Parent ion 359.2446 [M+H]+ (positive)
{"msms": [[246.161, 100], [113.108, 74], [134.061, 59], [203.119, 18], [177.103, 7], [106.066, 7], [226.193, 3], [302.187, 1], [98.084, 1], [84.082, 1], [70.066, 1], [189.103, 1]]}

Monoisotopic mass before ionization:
358.2369
Formula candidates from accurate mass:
C20H30N4O2 (+1.2 ppm), C18H35N2O3P (-3.4 ppm), C18H29F3N4 (+8.1 ppm); 25 CHNOPSFCl formulas within 10 ppm
Formula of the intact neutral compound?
C20H30N4O2
Determine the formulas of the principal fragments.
246.161 C14H20N3O+, 134.061 C8H8NO+, 113.108 C6H13N2+
Which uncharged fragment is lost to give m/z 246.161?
C6H11NO
Q: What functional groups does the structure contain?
amide; tertiary amine; pyridine; piperazine
Candidate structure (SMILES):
Cc1ccc(CC(=O)N2CCN(C(C)C(=O)NC3CCCC3)CC2)cn1
MS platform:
Bruker timsTOF Pro 2
Which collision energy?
40 eV
Collision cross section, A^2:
188.7
